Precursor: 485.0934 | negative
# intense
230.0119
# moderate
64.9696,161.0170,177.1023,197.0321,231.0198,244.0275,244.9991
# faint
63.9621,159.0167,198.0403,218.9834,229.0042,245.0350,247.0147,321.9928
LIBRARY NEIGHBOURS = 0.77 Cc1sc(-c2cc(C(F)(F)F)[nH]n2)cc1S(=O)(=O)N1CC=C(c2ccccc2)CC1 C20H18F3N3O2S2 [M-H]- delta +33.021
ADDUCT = [M-H]-
NEUTRAL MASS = 486.1007
FORMULA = C20H21F3N4O3S2
SMILES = S(=O)(=O)(c1cc(-c2cc(C(F)(F)F)[nH]n2)sc1C)N1CCN(c2cccc(OC)c2)CC1
NAME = 1-(3-METHOXYPHENYL)-4-({2-METHYL-5-[5-(TRIFLUOROMETHYL)-1H-PYRAZOL-3-YL]THIOPHEN-3-YL}SULFONYL)PIPERAZINE
INSTRUMENT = Orbitrap ID-X
COLLISION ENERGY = NCE 60
